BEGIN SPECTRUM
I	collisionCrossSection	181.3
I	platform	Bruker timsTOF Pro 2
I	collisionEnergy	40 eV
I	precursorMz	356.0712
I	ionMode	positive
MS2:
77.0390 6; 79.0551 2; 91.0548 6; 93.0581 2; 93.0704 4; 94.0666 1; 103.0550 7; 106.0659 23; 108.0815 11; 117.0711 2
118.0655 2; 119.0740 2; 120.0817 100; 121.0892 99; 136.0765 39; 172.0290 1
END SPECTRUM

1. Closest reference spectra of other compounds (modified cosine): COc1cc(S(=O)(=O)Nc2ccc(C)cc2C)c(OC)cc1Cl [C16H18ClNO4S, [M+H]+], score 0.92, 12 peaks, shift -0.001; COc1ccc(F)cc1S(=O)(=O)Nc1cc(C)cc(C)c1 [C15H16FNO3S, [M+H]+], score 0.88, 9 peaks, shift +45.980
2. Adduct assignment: [M+H]+
3. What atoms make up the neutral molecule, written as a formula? C16H18ClNO4S
4. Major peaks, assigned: 121.0892 C8H11N+, 120.0817 C8H10N+, 108.0815 C7H10N+, 106.0659 C7H8N+, 103.0550 C8H7+
5. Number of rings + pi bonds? 8
6. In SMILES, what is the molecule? COc1cc(S(=O)(=O)Nc2cccc(C)c2C)c(OC)cc1Cl
